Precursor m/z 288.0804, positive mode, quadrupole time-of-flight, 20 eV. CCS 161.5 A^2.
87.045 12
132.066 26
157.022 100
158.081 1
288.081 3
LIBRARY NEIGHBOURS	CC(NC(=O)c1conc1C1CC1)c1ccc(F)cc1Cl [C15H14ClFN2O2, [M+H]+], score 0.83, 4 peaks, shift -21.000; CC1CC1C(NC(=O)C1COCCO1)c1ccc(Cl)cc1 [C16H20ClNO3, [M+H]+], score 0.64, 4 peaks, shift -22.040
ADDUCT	[M+H]+
CANDIDATE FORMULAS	C13H15ClFNO3 (+2.3 ppm), C11H17ClF3NS (+3.1 ppm), C9H14ClN7S (+3.9 ppm), C11H11F6NO (-4.7 ppm); 41 CHNOPSFCl formulas within 10 ppm
FORMULA	C13H15ClFNO3
FRAGMENTS	157.022 C8H7ClF+; 132.066 C5H10NO3+; 87.045 C4H7O2+
NAME	N-[1-(2-chloro-4-fluorophenyl)ethyl]-1,4-dioxane-2-carboxamide
SMILES	C1COCC(C(=O)NC(C)c2ccc(F)cc2Cl)O1
